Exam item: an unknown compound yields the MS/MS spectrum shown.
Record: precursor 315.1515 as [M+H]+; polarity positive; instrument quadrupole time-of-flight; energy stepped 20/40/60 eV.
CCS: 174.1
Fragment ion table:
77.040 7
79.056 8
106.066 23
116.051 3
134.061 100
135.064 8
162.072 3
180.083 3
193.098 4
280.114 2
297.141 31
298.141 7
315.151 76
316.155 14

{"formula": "C18H19FN2O2", "smiles": "NC(=O)c1cccc(CN2CC(O)CC2c2cccc(F)c2)c1", "name": "3-{[2-(3-fluorophenyl)-4-hydroxypyrrolidin-1-yl]methyl}benzamide"}
